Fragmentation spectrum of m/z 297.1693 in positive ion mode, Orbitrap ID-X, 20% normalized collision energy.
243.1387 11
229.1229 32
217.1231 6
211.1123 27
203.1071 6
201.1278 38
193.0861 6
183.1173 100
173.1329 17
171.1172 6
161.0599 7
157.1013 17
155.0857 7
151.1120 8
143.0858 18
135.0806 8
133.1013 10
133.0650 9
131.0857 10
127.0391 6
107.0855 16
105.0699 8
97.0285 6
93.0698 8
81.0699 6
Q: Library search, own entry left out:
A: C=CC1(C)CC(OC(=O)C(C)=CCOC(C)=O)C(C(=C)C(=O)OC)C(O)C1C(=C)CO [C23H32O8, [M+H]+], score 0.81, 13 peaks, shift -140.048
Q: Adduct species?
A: [M+H]+
Q: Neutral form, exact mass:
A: 296.1624
Q: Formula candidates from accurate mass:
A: C16H24O5 (-1.2 ppm), C11H25ClN4O3 (+1.7 ppm), C17H25FOS (+3.4 ppm), C9H21FN6O4 (+4.0 ppm), C17H28S2 (-4.1 ppm); 10 CHNOPSFCl formulas within 5 ppm
Q: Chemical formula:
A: C16H24O5
Q: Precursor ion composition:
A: C16H25O5+
Q: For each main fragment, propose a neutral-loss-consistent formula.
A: 229.1229 C15H17O2+; 211.1123 C15H15O+; 201.1278 C14H17O+; 183.1173 C14H15+; 143.0858 C11H11+
Q: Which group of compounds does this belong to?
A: Sesquiterpenoids
Q: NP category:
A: Terpenoids; Sesquiterpenoids
Q: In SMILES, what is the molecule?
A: OC1CC(C)(C=C)C(C(=C)CO)C(O)C1C(=C)C(=O)OC
Q: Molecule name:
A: METHYL 2-[4-ETHENYL-2,6-DIHYDROXY-3-(3-HYDROXYPROP-1-EN-2-YL)-4-METHYLCYCLOHEXYL]PROP-2-ENOATE
Q: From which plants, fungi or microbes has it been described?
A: Centaurea aspera
